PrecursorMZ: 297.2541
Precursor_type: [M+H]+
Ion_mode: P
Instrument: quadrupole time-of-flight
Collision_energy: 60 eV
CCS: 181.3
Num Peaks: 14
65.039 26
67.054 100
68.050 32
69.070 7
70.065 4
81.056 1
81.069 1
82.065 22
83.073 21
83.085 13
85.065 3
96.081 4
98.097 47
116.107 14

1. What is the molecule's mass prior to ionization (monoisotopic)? 296.2464
2. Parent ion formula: C17H33N2O2+
3. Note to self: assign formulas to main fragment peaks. 98.097 C6H12N+, 68.050 C4H6N+, 67.054 C5H7+
4. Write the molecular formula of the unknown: C17H32N2O2
5. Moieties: alcohol; urea
6. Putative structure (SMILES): C1CCC(CCC(C)NC(=O)N(C)CC2CC(O)C2)CC1
